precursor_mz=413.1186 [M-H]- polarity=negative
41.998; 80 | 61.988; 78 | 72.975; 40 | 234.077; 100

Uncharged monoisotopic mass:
414.1263
Give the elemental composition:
C22H18N6OS
Product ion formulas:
72.975 C2HOS-, 41.998 CNO-
What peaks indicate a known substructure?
41.998 = cyanate
What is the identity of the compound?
N-BENZYL-2-[(9-PHENYLPYRAZOLO[1,5-A][1,2,4]TRIAZOLO[3,4-C]PYRAZIN-3-YL)SULFANYL]ACETAMIDE
Compound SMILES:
O=C(CSc1nnc2c3cc(-c4ccccc4)nn3ccn12)NCc1ccccc1
MS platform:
Orbitrap ID-X
Collision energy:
NCE 60
